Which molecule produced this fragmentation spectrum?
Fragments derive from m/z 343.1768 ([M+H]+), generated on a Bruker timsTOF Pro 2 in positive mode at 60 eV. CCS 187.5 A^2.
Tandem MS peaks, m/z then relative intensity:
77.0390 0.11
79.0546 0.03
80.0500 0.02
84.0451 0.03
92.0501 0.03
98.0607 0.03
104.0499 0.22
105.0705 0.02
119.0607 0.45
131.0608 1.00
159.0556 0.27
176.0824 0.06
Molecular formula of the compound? C18H22N4O3
In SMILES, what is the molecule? O=C(Cn1cnc2ccccc21)NC1CCC(=O)NC1C1CCCO1
Compound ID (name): 2-(1H-1,3-benzodiazol-1-yl)-N-[6-oxo-2-(oxolan-2-yl)piperidin-3-yl]acetamide
